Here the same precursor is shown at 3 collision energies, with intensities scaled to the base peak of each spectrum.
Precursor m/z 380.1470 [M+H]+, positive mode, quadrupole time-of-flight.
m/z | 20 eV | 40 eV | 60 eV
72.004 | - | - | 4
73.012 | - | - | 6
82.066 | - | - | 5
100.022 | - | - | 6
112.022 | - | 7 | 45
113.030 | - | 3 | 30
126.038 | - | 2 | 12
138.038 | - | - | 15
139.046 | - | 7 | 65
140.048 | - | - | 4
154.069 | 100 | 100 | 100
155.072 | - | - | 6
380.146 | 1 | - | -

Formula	C18H25N3O2S2
Smiles	c1(C(C)(CC)NS(=O)(=O)c2ccc3c(c2)N(C)CCC3)nc(C)cs1
